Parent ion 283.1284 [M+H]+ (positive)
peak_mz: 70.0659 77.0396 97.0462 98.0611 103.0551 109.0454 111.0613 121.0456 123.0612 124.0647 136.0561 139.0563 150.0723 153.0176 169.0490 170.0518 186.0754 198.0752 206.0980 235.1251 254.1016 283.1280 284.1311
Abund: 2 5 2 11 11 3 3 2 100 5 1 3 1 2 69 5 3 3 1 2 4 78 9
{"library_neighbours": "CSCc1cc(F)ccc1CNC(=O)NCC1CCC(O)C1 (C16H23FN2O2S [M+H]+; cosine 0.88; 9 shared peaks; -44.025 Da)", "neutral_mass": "282.1202", "formula": "C14H19FN2OS", "fragments": "254.1016 C13H17FNOS+; 198.0752 C10H13FNS+; 169.0490 C9H10FS+; 123.0612 C8H8F+; 98.0611 C5H8NO+", "diagnostic_ions": "109.0454 = fluorobenzyl", "smiles": "N1CCC(C(=O)NCc2ccc(F)cc2CSC)C1", "name": "N-({4-fluoro-2-[(methylsulfanyl)methyl]phenyl}methyl)pyrrolidine-3-carboxamide", "instrument": "Bruker timsTOF Pro 2", "collision_energy": "20/40/60 eV combined", "ccs": "169.5"}
